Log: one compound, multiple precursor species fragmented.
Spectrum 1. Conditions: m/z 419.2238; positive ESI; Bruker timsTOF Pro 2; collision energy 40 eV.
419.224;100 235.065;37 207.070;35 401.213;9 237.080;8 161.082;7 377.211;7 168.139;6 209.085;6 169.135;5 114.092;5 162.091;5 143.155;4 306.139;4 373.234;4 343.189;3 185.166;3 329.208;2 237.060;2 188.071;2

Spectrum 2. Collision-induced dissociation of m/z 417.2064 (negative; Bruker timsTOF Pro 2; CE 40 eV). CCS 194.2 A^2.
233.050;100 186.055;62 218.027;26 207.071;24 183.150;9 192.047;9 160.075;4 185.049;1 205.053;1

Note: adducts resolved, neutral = 418.2165 from 419.2238 as [M+H]+; 418.2137 from 417.2064 as [M-H]-.
1. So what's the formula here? C20H30N6O2S
2. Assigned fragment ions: from the [M-H]- precursor, 233.050 C10H9N4OS-; 207.071 C9H11N4S-; 183.150 C10H19N2O-
3. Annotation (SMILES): CCC1CN(C(=O)Cc2c(C)nc3nc(SC)nn3c2C)C(CC)CN1C(C)=O
